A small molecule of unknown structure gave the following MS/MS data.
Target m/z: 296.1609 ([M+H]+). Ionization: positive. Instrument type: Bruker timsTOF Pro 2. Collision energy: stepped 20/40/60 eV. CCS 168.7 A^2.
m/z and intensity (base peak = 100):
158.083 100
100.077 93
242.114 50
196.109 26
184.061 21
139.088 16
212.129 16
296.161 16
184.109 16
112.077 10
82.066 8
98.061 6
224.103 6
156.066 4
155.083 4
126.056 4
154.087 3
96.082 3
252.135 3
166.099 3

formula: C14H21N3O4
groups: amide, morpholine
smiles: Cc1noc(C2C(C)OCCN2C(=O)COCC2CC2)n1
